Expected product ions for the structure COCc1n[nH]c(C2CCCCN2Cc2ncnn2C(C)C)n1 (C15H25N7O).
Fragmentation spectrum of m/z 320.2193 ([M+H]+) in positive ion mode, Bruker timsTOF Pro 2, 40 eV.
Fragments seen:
96.0813 24
108.0811 6
120.0813 9
134.0722 14
148.0878 18
149.1078 27
160.0877 11
166.0986 18
177.1145 15
180.1139 10
207.1617 7
209.1406 100
